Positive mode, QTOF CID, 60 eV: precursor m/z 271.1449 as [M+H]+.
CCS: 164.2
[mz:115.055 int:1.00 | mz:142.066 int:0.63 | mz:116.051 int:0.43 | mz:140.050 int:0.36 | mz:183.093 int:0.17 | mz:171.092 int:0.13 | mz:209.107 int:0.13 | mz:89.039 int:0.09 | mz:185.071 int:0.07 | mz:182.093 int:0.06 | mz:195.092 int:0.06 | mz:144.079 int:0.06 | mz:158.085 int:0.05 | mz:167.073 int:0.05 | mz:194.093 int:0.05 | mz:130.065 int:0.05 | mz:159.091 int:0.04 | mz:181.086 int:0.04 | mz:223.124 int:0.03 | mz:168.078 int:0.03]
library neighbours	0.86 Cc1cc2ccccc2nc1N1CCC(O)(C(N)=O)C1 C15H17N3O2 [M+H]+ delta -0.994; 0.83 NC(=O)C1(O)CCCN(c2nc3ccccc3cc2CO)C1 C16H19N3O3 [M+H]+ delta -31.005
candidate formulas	C7H20FN6O2P (+2.5 ppm), C16H18N2O2 (+2.9 ppm), C11H18F4N2O (+7.8 ppm), C13H22N2O2S (-9.5 ppm); 19 CHNOPSFCl formulas within 10 ppm
formula	C16H18N2O2
fragments	183.093 C12H11N2+, 142.066 C10H8N+, 140.050 C10H6N+
smiles	Cc1cc(N2CC(C)C(C(=O)O)C2)nc2ccccc12
